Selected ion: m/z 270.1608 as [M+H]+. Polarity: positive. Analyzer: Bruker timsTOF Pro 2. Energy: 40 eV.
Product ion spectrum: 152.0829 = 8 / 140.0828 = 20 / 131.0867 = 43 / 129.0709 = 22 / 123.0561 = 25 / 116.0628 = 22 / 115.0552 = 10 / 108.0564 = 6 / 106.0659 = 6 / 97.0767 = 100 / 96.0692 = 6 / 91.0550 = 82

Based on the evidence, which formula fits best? C16H19N3O
Propose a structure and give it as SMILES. Cc1cc(C(=O)NCC2CC2c2ccccc2)n(C)n1
What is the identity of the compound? 1,3-dimethyl-N-{[(1R,2R)-2-phenylcyclopropyl]methyl}-1H-pyrazole-5-carboxamide
